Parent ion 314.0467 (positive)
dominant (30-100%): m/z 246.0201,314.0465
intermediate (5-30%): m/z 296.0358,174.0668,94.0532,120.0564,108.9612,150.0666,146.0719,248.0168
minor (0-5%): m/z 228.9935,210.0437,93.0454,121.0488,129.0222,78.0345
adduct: [M+H]+
formula: C13H13Cl2N3O2
fragments: 296.0358 C13H12Cl2N3O+, 246.0201 C9H10Cl2N3O+, 174.0668 C9H8N3O+
smiles: C1CC1C(=O)Nc1cc(C(=O)NCC=C(Cl)Cl)ccn1
instrument: Bruker timsTOF Pro 2
collision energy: stepped 20/40/60 eV
ccs: 178.8
